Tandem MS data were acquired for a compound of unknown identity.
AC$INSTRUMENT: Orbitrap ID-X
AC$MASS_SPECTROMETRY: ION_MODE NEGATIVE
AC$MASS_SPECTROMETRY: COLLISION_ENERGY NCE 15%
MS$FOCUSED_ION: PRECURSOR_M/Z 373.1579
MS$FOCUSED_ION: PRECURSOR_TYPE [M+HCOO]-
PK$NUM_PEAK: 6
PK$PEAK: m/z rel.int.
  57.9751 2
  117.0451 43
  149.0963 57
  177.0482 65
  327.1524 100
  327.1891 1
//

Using [M+HCOO]-, the arithmetic 373.1579 - 44.9982 gives 328.1597 Da for M.
Mass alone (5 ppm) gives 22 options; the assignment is C19H24N2OS, error -3.8 ppm, RDBE 9.
What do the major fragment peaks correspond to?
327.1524 C19H23N2OS-, loss of formic acid from the adduct (CH2O2)
177.0482 C9H9N2S-, loss of C11H16O3
149.0963 C10H13O-, loss of C10H12N2O2S
Parts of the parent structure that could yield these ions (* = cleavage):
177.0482 *CCNC(=S)Nc1ccccc1
149.0963 *Oc1ccc(C(C)(C)C)cc1
The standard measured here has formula C19H24N2OS and structure CC(C)(C)c1ccc(OCCNC(=S)Nc2ccccc2)cc1.
